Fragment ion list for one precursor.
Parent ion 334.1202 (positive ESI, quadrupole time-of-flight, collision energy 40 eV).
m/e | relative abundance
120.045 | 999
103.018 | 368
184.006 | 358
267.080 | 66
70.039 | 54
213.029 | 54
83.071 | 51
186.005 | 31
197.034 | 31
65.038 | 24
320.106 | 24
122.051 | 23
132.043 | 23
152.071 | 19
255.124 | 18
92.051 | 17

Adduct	[M+Na]+
Formula	C14H21N3O3S
Smiles	CC(=O)N1CSCC1C(=O)NC(C)(C)c1c(C)noc1C
Name	3-acetyl-N-[2-(3,5-dimethyl-1,2-oxazol-4-yl)propan-2-yl]-1,3-thiazolidine-4-carboxamide
